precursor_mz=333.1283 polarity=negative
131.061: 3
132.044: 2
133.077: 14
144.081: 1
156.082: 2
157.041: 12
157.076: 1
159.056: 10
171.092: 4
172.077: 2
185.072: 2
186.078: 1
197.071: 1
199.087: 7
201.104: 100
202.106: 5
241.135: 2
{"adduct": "[M-H]-", "candidate_formulas": "C17H22N2O3S (+1.4 ppm), C14H23FN2O4S (-2.0 ppm), C12H20F2N6OS (-9.5 ppm); 61 CHNOPSFCl formulas within 10 ppm", "formula": "C17H22N2O3S", "rdbe": "8", "smiles": "C=C1CC(C)(C(=O)Nc2ccc(C)c(N3CCCS3(=O)=O)c2)C1", "name": "N-[3-(1,1-dioxo-1lambda6,2-thiazolidin-2-yl)-4-methylphenyl]-1-methyl-3-methylidenecyclobutane-1-carboxamide", "instrument": "Bruker timsTOF Pro 2", "collision_energy": "60 eV", "ccs": "184.4"}
